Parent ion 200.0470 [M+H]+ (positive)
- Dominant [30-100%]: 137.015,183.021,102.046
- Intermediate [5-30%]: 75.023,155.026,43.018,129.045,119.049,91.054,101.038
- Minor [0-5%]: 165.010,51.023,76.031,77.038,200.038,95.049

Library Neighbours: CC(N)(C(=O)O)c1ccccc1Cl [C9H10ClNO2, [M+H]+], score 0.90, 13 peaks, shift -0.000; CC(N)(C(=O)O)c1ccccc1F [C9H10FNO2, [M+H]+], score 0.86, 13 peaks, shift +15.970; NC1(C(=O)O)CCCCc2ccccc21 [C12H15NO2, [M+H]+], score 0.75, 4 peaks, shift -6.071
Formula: C9H10ClNO2
Neutral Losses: H3N (ammonia) to 183.021
Diagnostic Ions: 77.038 = phenyl
Groups: carboxylic acid, primary amine, benzene ring, aryl chloride
Smiles: CC(N)(C(=O)O)c1ccc(Cl)cc1
Instrument: Orbitrap ID-X, MSn scans merged into one pseudo-MS2
Collision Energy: merged NCE 15/20/40/60
